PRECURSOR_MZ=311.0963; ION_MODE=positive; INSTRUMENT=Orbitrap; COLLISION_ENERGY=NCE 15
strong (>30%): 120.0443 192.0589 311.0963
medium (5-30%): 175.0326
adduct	[M+H]+
neutral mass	310.0888
precursor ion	C16H15N4OS+
fragments	192.0589 C9H10N3S+, 175.0326 C9H7N2S+, 120.0443 C7H6NO+
formula	C16H14N4OS
rdbe	12
groups	amide; pyridine; thiophene
smiles	O=C(Cc1cccnc1)NCc1nccnc1-c1ccsc1
